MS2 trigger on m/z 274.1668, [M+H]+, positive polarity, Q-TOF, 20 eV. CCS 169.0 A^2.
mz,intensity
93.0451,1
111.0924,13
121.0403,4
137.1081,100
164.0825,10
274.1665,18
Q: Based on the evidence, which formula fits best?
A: C14H19N5O
Q: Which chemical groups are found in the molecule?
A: amide; pyrazole
Q: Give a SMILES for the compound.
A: Cc1cnc(C(=O)NC(C)c2c(C)nn(C)c2C)cn1
Q: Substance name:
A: 5-methyl-N-[1-(1,3,5-trimethyl-1H-pyrazol-4-yl)ethyl]pyrazine-2-carboxamide
